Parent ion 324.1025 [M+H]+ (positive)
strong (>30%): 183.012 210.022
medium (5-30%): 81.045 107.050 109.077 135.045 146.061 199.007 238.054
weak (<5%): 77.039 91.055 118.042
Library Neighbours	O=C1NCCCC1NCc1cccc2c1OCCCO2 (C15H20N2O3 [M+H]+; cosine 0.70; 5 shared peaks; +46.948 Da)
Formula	C14H17N3O4S
Diagnostic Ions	77.039 = phenyl
Name	2-methyl-6-{[3-(1H-pyrazol-1-yl)propyl]sulfamoyl}benzoic acid
Smiles	Cc1cccc(S(=O)(=O)NCCCn2cccn2)c1C(=O)O
Instrument	Bruker timsTOF Pro 2
Collision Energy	40 eV
